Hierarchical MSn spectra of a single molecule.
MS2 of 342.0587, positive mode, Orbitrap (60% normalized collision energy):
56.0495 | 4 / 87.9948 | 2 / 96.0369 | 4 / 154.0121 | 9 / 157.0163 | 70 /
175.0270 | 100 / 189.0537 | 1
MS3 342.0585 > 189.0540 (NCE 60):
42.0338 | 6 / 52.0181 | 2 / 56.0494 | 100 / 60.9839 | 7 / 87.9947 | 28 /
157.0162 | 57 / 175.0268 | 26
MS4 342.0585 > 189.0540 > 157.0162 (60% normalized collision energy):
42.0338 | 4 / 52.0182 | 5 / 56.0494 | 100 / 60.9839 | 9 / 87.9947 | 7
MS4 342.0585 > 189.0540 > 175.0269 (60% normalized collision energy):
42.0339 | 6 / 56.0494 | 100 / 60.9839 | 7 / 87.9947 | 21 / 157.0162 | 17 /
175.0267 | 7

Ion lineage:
C13H14ClFN5OS+ -(C7H4FNS)-> C6H10ClN4O+ -(H4N2)-> C6H6ClN2O+
Q: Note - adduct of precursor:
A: [M+H]+
Q: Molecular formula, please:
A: C13H13ClFN5OS
Q: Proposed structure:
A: Cc1c(Cl)c(C(=O)NNC(=S)Nc2ccc(F)cc2)nn1C
